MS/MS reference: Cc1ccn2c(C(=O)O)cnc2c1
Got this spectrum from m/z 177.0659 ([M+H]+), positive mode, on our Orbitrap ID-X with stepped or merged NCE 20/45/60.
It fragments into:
mz,intensity
65.0386,20
92.0495,11
110.0601,23
118.0527,4
131.0604,3
132.0684,7
133.0761,36
177.0659,100
